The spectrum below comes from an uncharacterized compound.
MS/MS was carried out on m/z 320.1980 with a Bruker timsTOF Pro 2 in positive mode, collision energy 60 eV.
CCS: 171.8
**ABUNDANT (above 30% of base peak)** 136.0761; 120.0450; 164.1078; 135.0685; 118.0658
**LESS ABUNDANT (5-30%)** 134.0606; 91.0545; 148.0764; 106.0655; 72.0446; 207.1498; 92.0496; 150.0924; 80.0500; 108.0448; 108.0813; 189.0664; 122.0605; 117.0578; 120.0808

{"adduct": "[M+H]+", "formula": "C17H25N3O3", "smiles": "CCOc1ccccc1N1CCN(C(=O)CCNC(C)=O)CC1"}
